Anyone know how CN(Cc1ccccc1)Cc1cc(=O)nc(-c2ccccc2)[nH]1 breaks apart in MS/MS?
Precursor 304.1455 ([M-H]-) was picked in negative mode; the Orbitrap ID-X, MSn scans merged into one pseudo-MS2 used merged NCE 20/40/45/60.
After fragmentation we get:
strong (>30%): 184.064 [C11H8N2O-] 185.072 [C11H9N2O-] 304.145 [C19H18N3O-]
medium (5-30%): 41.003 41.998 [CNO-] 65.014 [C3HN2-] 65.998 212.083 [C12H10N3O-]
weak (<5%): 40.019 [C2H2N-] 81.022 143.062 [C9H7N2-] 171.056 [C10H7N2O-]
